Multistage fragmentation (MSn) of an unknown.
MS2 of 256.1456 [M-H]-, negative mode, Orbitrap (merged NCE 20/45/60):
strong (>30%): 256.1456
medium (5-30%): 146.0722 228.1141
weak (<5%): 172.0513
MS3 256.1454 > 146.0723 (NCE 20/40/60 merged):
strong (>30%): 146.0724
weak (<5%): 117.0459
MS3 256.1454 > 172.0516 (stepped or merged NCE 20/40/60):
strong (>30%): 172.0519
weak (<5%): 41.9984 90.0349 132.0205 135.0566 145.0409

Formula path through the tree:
C15H18N3O- -(C7H10O)-> C8H8N3-
C15H18N3O- -(C6H12)-> C9H6N3O-
- What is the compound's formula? C15H19N3O
- Translate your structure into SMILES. C(=O)(Nc1cnc2c(C)cccn12)C(C)C1CCC1
